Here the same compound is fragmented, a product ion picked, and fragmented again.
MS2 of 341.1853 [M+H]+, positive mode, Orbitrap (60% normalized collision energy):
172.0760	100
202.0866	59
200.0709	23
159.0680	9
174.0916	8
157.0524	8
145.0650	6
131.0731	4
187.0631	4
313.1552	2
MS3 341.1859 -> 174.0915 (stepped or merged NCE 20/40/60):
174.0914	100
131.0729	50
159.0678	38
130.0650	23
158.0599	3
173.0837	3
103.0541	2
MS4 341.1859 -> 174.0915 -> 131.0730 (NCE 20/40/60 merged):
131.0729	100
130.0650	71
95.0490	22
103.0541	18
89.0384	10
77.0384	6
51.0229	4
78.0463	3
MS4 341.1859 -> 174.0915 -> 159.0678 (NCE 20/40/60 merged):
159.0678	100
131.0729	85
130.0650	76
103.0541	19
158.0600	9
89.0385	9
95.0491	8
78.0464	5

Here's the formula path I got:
C20H25N2O3+ -(C9H13NO2)-> C11H12NO+ -(C2H3O)-> C9H9N+
C20H25N2O3+ -(C9H13NO2)-> C11H12NO+ -(CH3)-> C10H9NO+
Question: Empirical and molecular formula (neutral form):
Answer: C20H24N2O3
Question: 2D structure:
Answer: COc1ccc2nc(C)c(C(=O)N3CCOCC4(CCC4)C3)cc2c1
